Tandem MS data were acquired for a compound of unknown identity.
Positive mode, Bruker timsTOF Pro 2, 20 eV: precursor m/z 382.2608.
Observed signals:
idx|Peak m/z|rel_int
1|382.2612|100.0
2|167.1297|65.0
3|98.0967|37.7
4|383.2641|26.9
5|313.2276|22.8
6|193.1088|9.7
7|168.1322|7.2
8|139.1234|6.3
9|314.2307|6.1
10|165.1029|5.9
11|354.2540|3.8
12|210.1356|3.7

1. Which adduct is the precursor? [M+H]+
2. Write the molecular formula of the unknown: C22H31N5O
3. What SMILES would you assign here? O=C(NCC1(Cc2ccccc2)CCCC1)N1CCC(Cn2ccnn2)CC1
